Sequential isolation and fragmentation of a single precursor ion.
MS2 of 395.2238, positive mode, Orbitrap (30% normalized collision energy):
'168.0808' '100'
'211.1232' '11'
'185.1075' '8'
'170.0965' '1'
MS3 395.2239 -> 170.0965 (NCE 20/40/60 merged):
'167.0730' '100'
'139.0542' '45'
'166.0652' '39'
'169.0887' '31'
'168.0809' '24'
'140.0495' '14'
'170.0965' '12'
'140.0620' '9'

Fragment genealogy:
C26H27N4+ -(C14H15N3)-> C12H12N+
Which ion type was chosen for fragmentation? [M+H]+
Which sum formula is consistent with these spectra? C26H26N4
Is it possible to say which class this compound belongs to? Phenylpyridines
Best-matching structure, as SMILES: c1ccc(-c2ccc(CNCCNCc3ccc(-c4ccccn4)cc3)cc2)nc1
